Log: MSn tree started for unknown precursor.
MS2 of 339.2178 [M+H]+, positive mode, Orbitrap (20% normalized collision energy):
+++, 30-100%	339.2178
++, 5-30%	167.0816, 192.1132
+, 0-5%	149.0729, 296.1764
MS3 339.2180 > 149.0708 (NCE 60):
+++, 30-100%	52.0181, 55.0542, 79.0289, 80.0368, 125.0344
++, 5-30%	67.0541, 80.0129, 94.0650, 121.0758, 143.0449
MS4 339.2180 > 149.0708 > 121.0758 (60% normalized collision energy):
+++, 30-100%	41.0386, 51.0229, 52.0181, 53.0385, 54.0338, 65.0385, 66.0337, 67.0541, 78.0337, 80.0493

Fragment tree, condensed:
C20H27N4O+ -(C12H18N2)-> C8H9N2O+ -(CO)-> C7H9N2+
1. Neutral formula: C20H26N4O
2. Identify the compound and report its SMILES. c1ccc(N2CCN(C(=O)c3cn4c(n3)CCCC4)CC2)c(C)c1C
3. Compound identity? 1-(2,3-DIMETHYLPHENYL)-4-{5H,6H,7H,8H-IMIDAZO[1,2-A]PYRIDINE-2-CARBONYL}PIPERAZINE
